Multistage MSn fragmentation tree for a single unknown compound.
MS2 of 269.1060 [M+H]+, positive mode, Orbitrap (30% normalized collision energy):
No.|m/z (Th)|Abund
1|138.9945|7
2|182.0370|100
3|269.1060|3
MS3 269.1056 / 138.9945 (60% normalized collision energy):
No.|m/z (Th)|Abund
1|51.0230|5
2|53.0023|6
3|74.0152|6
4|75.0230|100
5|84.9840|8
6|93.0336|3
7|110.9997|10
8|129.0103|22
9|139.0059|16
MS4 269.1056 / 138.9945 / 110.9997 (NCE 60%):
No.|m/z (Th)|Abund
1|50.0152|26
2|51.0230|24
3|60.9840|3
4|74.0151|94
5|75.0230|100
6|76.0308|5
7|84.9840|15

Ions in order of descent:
C13H18ClN2O2+, minus C6H14N2O gives C7H4ClO+, minus CO gives C6H4Cl+
1. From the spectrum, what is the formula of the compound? C13H17ClN2O2
2. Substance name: moclobemide
3. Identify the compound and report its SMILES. O=C(NCCN1CCOCC1)c1ccc(Cl)cc1
